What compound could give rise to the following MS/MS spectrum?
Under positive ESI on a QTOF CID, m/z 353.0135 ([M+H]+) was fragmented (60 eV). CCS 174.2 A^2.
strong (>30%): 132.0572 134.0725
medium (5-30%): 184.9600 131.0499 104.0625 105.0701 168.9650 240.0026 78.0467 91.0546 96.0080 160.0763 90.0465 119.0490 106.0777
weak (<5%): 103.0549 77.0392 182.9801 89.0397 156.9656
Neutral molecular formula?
C14H13BrN2O4
Q: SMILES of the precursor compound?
O=C(O)c1coc(CN2CCOc3cc(Br)ccc3C2)n1
